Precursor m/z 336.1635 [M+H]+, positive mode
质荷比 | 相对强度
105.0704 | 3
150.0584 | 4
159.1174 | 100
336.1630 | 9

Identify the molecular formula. C18H25NO3S. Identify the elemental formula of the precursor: C18H26NO3S+. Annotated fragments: 159.1174 C12H15+; 150.0584 C5H12NO2S+. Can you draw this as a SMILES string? C1CCCC1(C(=O)NCC1CCS(=O)(=O)C1)c1cccc(C)c1. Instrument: Bruker timsTOF Pro 2. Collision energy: 20 eV. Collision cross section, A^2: 180.7.
